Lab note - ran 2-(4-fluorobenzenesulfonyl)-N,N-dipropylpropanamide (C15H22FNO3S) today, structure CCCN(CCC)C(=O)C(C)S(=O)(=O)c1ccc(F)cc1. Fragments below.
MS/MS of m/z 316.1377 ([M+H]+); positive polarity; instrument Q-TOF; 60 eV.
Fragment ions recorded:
ProductMz  I(rel)
72.081  9
74.016  7
75.023  15
77.039  3
86.060  8
87.068  3
95.030  100
103.055  10
123.025  3
123.036  4
123.061  3
128.107  4
Collision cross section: 167.3
